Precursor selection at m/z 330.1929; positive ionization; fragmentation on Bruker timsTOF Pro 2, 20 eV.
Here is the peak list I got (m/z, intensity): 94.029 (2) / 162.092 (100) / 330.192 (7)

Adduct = [M+H]+
Candidate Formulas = C17H23N5O2 (+1.4 ppm), C12H26F3N5S (-1.5 ppm), C15H28N3O3P (-3.7 ppm), C16H28ClN3O2 (-4.2 ppm); 26 CHNOPSFCl formulas within 10 ppm
Formula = C17H23N5O2
Fragments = 162.092 C10H12NO+
Smiles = C1CCC(n2cccc2C(=O)N2CCC(O)(Cn3ccnn3)C2)C1
